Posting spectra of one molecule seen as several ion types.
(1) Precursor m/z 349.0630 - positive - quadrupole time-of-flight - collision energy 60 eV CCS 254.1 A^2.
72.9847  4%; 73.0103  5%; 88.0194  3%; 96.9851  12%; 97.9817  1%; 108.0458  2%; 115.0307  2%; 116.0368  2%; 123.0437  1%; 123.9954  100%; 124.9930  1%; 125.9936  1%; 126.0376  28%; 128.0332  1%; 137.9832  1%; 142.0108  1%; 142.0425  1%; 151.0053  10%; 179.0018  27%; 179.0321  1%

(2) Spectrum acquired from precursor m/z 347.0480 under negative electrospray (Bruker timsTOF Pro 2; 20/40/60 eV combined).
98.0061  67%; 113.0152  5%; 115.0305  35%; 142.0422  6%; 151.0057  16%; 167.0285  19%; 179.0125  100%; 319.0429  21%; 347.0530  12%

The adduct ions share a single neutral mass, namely 348.0557 from 349.0630 as [M+H]+; 348.0553 from 347.0480 as [M-H]-.
1. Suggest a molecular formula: C14H13ClN6OS
2. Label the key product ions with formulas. from the [M-H]- precursor, 179.0125 C7H4ClN4-, 167.0285 C7H7N2OS-, 98.0061 C4H4NS-
3. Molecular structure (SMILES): Cc1csc(C(C)NC(=O)c2ccc(-n3cnnn3)cc2Cl)n1
